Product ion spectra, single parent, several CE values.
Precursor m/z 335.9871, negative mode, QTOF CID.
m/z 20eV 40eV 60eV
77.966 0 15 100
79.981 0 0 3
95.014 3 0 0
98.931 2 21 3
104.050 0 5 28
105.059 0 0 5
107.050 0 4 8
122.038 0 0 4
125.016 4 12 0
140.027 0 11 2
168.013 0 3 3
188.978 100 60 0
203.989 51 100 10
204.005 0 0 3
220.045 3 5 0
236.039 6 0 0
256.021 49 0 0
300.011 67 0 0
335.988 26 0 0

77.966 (NO2S-) becomes the base peak at high energy, while 188.978 (C7H6ClO2S-) holds that role at low energy.
1. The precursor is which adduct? [M-H]-
2. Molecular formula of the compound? C12H13Cl2NO4S
3. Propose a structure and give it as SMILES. C=C(Cl)CC(NS(=O)(=O)c1ccc(C)cc1Cl)C(=O)O
